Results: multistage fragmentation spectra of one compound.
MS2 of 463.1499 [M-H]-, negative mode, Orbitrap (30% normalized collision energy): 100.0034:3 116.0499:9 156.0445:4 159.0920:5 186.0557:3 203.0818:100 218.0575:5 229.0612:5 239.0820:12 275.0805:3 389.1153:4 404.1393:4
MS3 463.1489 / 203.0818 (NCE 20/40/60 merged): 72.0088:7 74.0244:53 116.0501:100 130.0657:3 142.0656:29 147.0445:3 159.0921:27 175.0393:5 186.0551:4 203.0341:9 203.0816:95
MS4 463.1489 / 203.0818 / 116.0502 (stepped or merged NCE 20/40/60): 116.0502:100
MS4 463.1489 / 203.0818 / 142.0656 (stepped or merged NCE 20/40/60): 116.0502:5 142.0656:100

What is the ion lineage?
C25H23N2O7-, minus C14H12O5 gives C11H11N2O2-, minus C3H5NO2 gives C8H6N-
C25H23N2O7-, minus C14H12O5 gives C11H11N2O2-, minus CH3NO2 gives C10H8N-
FORMULA	C25H24N2O7
SMILES	COc1cc2oc(=O)c(CC(=O)NC(Cc3c[nH]c4ccccc34)C(=O)O)c(C)c2cc1OC
